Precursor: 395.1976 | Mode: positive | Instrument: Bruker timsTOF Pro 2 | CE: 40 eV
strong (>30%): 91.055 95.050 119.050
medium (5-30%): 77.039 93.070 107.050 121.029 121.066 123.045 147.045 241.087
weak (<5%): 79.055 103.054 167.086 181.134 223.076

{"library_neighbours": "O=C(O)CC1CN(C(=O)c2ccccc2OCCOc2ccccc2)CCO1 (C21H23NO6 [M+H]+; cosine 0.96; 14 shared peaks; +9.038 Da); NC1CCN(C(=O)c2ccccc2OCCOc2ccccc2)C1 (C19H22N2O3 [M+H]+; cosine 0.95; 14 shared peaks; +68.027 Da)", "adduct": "[M+H]+", "neutral_mass": "394.1893", "formula": "C23H26N2O4", "smiles": "O(CCOc1ccccc1)c1ccccc1C(=O)N1CCN(C(=O)C2CC2)CC1", "name": "1-cyclopropanecarbonyl-4-[2-(2-phenoxyethoxy)benzoyl]piperazine"}
